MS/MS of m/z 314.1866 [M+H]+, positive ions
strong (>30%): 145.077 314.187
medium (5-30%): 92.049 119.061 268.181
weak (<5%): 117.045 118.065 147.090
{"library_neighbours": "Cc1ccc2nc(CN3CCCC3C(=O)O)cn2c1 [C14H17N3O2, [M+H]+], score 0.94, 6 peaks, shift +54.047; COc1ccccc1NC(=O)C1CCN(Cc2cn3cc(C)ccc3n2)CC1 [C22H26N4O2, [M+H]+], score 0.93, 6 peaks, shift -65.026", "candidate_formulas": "C18H23N3O2 (+0.9 ppm), C12H29Cl2N5 (-2.2 ppm), C16H28NO3P (-4.3 ppm), C11H20FN9O (+5.9 ppm), C11H28N3O5P (+8.5 ppm); 26 CHNOPSFCl formulas within 10 ppm", "formula": "C18H23N3O2", "fragments": "268.181 C17H22N3+; 145.077 C9H9N2+; 119.061 C7H7N2+", "neutral_losses": "CH2O2 (formic acid (or H2O + CO)) to 268.181", "rdbe": "9", "groups": "carboxylic acid; tertiary amine; pyridine; pyrrolidine; imidazole", "smiles": "c1cc2nc(CN3C(C(=O)O)CC4CCCCC43)cn2cc1C", "instrument": "Bruker timsTOF Pro 2", "collision_energy": "stepped 20/40/60 eV", "ccs": "171.5"}
